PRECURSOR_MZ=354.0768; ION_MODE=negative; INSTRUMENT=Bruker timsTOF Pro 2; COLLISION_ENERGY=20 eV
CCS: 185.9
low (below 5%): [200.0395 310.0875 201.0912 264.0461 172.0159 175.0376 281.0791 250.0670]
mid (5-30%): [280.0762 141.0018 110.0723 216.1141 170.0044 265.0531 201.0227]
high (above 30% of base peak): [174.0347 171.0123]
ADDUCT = [M-H]-
NEUTRAL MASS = 355.0838
CANDIDATE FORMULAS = C14H17N3O6S (+0.8 ppm), C8H15F5N5O3P (+2.3 ppm), C13H18N5O3PS (-7.7 ppm), C14H18ClN5O2S (-8.2 ppm), C17H19ClFNO2S (+8.9 ppm); 111 CHNOPSFCl formulas within 10 ppm
FORMULA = C14H17N3O6S
GROUPS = carboxylic acid, methoxy, sulfonamide, benzene ring, pyrazole
SMILES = COc1cc(S(=O)(=O)N(C)c2ccn(C)n2)cc(C(=O)O)c1OC
